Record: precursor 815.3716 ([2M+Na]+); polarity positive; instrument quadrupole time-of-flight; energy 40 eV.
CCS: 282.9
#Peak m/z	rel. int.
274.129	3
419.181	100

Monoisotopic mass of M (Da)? 396.1910
Molecular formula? C20H24N6O3
Assigned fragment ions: 419.181 C20H24N6NaO3+, 274.129 C13H16N5O2+
Calculate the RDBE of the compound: 12
What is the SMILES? c1nn(C)cc1-c1nc(C2CCCCCN2C(=O)c2noc3c2CCCC3)no1
